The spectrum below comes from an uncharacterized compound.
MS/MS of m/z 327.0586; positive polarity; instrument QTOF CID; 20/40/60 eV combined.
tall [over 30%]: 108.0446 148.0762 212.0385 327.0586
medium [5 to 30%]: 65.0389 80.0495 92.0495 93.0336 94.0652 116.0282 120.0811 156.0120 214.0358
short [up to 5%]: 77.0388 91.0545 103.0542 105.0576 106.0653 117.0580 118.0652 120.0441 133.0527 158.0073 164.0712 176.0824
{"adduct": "[M+H]+", "neutral_mass": "326.0507", "precursor_ion": "C12H15N4O3S2+", "fragments": "212.0385 C9H10NO3S+; 148.0762 C9H10NO+; 92.0495 C6H6N+", "diagnostic_ions": "77.0388 = phenyl", "formula": "C12H14N4O3S2", "smiles": "CCC(=O)Nc1ccc(S(=O)(=O)Nc2nnc(C)s2)cc1"}
